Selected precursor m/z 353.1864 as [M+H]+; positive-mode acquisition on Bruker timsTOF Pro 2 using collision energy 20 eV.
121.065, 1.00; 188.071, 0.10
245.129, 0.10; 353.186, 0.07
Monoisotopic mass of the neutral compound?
352.1787
Suggest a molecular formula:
C21H24N2O3
Annotated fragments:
245.129 C14H17N2O2+, 188.071 C11H10NO2+, 121.065 C8H9O+
What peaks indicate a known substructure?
121.065 = methoxybenzyl
How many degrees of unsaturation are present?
11
Identify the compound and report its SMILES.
CCN(Cc1ccc(OC)cc1)C(=O)c1cccc(N2CCCC2=O)c1
